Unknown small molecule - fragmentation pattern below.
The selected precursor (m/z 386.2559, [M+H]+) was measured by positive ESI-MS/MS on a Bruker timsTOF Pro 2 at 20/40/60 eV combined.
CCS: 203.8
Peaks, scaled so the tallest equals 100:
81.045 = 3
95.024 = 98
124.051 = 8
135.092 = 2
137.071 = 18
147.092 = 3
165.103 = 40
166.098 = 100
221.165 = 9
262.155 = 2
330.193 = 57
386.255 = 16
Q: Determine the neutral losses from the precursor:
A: C4H8 (butene) to 330.193
Q: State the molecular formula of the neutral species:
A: C21H31N5O2
Q: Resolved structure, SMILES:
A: CCCn1nccc1C(=O)N1CC2(CCOCC2)C1c1cnn(C(C)(C)C)c1
